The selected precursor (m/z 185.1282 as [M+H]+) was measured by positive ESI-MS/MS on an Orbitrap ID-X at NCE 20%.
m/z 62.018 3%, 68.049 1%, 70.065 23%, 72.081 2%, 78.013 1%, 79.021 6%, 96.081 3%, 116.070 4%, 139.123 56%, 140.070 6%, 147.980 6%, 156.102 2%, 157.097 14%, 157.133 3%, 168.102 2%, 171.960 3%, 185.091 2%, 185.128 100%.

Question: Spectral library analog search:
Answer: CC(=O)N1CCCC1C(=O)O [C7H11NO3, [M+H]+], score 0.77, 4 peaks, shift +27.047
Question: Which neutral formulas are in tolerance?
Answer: C9H16N2O2 (-1.4 ppm)
Question: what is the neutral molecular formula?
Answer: C9H16N2O2
Question: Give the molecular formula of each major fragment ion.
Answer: 157.097 C7H13N2O2+; 140.070 C7H10NO2+; 139.123 C8H15N2+; 116.070 C5H10NO2+; 70.065 C4H8N+
Question: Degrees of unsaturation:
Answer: 3
Question: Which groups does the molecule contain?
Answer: carboxylic acid, secondary amine, tertiary amine, pyrrolidine
Question: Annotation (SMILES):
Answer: O=C(O)C1CCCN1C1CCNC1
